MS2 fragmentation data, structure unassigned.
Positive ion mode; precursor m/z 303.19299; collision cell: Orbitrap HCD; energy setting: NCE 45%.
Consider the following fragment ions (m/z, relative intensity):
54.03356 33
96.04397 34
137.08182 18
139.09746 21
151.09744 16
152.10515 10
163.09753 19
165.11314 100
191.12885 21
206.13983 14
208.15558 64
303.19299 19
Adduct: [M+H]+
Formula: C15H22N6O
Smiles: CCNc1nccc(N2CCN(Cc3cnoc3C)CC2)n1
